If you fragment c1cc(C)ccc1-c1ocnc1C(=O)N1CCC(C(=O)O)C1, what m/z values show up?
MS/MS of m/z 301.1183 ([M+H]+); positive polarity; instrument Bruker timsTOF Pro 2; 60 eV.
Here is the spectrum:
77.040:18[C6H5+] 91.055:80[C7H7+] 102.047:3 103.055:100 119.050:91 130.066:60[C9H8N+] 158.061:5[C10H8NO+]
